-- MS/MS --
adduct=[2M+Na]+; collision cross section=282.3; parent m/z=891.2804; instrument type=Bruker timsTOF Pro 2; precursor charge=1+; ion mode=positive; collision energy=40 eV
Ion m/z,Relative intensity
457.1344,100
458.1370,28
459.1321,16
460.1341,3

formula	C20H26N4O3S2
